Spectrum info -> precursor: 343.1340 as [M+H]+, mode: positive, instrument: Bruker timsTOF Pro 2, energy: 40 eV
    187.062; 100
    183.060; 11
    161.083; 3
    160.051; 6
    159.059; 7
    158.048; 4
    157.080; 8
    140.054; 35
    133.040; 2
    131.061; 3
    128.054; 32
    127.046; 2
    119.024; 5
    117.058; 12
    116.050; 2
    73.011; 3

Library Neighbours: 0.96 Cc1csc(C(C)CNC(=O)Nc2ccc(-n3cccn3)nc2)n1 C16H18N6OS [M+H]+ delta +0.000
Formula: C16H18N6OS
Groups: urea; pyridine; pyrazole; thiazole
Smiles: Cc1cnc(C(C)CNC(=O)Nc2ccc(-n3cccn3)nc2)s1
